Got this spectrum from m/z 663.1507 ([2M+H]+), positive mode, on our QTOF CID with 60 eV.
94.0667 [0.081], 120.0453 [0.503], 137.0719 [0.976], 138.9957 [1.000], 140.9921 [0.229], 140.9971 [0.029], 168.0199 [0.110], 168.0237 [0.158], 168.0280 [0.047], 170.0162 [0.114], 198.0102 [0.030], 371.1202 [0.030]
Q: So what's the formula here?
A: C16H14ClN3O3
Q: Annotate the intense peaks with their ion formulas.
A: 138.9957 C7H4ClO+, 120.0453 C7H6NO+, 94.0667 C6H8N+
Q: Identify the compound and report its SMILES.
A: NC(=O)c1ccc(NC(=O)CNC(=O)c2cccc(Cl)c2)cc1
